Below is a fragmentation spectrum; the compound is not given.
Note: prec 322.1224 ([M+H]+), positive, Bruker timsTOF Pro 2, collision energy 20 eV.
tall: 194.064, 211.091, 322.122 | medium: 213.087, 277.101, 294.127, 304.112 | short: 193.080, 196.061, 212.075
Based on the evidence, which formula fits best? C15H19N3O3S. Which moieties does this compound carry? amide; imide; thiazole. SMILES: O=C1CCC(NC(=O)c2csc(C3CCCCC3)n2)C(=O)N1. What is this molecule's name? 2-cyclohexyl-N-(2,6-dioxopiperidin-3-yl)-1,3-thiazole-4-carboxamide.
